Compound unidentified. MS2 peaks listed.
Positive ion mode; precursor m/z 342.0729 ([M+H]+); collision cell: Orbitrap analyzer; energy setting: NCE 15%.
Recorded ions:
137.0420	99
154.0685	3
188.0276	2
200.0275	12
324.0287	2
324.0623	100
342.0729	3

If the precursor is [M+H]+, then M = 342.0729 - 1.0073 = 341.0656 Da.
Note: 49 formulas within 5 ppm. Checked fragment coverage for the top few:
C17H15N3OS2 -0.1 ppm, 99%
C16H17ClFNO2S +1.1 ppm, 99%
C14H13F2N3O3S +3.1 ppm, 99%
C14H16FN3O2S2 -3.4 ppm, 99%
Tie-break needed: C16H17ClFNO2S = C17H15N3OS2 on fragment coverage. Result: C16H17ClFNO2S (+1.1 ppm, RDBE 8).
Fragment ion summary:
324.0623 C16H16ClFNOS+, loss of water (H2O)
200.0275 C9H8ClFNO+, loss of C7H10OS
154.0685 C8H12NS+, loss of C8H6ClFO2
137.0420 C8H9S+, loss of C8H9ClFNO2
Identified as CC(O)(CNC(=O)Cc1c(F)cccc1Cl)Cc1ccsc1 (molecular formula C16H17ClFNO2S).
